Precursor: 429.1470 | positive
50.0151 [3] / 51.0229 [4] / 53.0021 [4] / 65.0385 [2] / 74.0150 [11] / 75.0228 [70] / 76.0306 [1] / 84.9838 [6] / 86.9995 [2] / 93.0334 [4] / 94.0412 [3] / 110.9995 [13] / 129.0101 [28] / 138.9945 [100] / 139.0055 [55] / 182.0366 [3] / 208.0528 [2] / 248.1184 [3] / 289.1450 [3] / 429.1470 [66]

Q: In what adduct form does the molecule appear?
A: [M+H]+
Q: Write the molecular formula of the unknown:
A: C25H21ClN4O
Q: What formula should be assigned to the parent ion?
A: C25H22ClN4O+
Q: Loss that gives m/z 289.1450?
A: C7H5ClO
Q: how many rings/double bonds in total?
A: 17
Q: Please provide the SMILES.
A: N1(C(=O)c2ccc(Cl)cc2)CCN(c2ccc(-c3ccc4ccccc4c3)nn2)CC1
Q: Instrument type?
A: Orbitrap ID-X, MSn scans merged into one pseudo-MS2
Q: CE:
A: stepped or merged NCE 20/40/45/60
